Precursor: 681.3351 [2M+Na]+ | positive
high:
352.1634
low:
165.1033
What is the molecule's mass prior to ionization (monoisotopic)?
329.1739
Chemical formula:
C18H23N3O3
Deduced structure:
Cc1c(C(=O)NCC(C(=O)O)c2ccccc2)cnn1C(C)(C)C
MS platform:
Bruker timsTOF Pro 2
CE:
40 eV
CCS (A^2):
294.1
